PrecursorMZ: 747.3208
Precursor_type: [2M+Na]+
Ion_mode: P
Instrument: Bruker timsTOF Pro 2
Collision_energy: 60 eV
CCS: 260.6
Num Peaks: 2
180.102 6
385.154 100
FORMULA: C19H23FN2O4
SMILES: CCOc1cc(F)ccc1NC(=O)C(C)N1C(=O)C2CCCCC2C1=O
